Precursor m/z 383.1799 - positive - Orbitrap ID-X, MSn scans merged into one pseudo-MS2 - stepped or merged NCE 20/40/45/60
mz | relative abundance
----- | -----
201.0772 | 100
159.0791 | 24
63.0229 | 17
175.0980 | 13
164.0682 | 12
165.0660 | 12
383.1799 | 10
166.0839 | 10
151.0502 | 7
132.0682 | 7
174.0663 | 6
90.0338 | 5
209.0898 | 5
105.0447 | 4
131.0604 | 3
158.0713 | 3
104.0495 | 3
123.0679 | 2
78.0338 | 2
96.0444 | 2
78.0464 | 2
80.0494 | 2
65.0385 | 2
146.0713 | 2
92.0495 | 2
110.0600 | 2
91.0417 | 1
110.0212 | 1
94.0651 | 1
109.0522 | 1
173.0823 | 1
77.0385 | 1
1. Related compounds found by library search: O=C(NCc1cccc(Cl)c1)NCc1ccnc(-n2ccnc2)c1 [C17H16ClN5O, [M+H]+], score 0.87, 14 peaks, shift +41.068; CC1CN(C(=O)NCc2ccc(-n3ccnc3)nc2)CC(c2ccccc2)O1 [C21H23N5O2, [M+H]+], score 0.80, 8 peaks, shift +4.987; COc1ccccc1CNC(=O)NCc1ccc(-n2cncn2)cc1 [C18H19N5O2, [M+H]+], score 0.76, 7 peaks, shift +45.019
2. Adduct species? [M+H]+
3. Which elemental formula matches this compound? C17H21F3N6O
4. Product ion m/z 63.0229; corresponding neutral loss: C12H19F3N6O
5. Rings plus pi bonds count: 9
6. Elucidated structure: O=C(NCc1ccnc(-n2ccnc2)c1)NCC1CCN(CC(F)(F)F)C1
